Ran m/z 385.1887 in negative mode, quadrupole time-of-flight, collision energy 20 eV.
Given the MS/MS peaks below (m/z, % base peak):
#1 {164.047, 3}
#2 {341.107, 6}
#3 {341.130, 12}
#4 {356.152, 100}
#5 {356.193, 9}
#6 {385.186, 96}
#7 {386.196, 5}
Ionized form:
[M-H]-
What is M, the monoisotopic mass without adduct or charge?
386.1954
Which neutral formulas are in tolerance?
C19H34Cl2F2O (+1.3 ppm), C20H26N4O4 (+1.5 ppm), C12H31ClN8O2S (-5.0 ppm), C17H36Cl2N2OS (+8.9 ppm); 77 CHNOPSFCl formulas within 10 ppm
Formula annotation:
C20H26N4O4
Annotate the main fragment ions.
356.152 C18H20N4O4-, 341.130 C17H17N4O4-
Which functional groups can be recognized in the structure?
amide, lactam, methoxy, benzene ring, pyrazole
Name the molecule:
N-(4-ethoxy-3-methoxyphenyl)-1-methyl-2-(1-methyl-1H-pyrazol-4-yl)-6-oxopiperidine-3-carboxamide
Identify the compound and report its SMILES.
O=C(Nc1ccc(OCC)c(OC)c1)C1CCC(=O)N(C)C1c1cnn(C)c1
